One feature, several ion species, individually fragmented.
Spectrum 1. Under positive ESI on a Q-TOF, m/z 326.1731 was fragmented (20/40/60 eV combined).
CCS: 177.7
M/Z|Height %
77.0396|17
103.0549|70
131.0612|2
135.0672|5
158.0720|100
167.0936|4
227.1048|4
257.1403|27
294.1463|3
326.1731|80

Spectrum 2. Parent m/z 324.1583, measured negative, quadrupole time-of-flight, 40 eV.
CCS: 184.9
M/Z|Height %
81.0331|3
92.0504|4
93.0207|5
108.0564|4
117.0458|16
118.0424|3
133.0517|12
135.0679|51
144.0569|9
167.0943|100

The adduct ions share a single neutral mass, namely 325.1658 from 326.1731 as [M+H]+; 325.1656 from 324.1583 as [M-H]-.
1. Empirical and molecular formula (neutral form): C16H19N7O
2. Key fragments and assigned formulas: from the [M+H]+ precursor, 257.1403 C14H17N4O+; 167.0936 C7H11N4O+; 158.0720 C9H8N3+; 135.0672 C6H7N4+; 77.0396 C6H5+
3. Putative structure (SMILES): COC1CC(c2ncn[nH]2)N(Cc2cnn(-c3ccccc3)n2)C1
